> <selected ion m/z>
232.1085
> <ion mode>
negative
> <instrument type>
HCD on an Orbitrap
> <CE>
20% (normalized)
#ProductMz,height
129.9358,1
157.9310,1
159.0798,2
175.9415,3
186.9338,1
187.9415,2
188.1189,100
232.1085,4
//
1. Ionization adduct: [M-H]-
2. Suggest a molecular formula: C12H15N3O2
3. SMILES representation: CCc1cc(C(=O)O)c2c(C)nn(CC)c2n1
